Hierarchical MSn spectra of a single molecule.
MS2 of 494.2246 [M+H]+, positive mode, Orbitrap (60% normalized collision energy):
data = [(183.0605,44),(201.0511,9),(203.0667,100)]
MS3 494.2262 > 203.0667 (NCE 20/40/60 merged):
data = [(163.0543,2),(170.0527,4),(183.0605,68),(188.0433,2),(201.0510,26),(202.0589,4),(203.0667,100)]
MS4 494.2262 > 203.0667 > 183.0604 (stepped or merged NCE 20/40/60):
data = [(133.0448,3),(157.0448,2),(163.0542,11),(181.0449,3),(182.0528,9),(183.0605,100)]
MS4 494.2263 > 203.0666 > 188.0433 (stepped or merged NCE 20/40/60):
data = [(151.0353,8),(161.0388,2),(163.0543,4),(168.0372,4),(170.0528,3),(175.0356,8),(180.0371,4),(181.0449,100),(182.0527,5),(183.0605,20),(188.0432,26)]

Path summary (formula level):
C28H30F2N3O3+ -(C15H21N3O3)-> C13H9F2+ -(FH)-> C13H8F+
C28H30F2N3O3+ -(C15H21N3O3)-> C13H9F2+ -(CH3)-> C12H6F2+
FORMULA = C28H29F2N3O3
SMILES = COC(=O)C(Cc1ccccc1)NC(=O)N1CCN(C(c2ccc(F)cc2)c2ccc(F)cc2)CC1
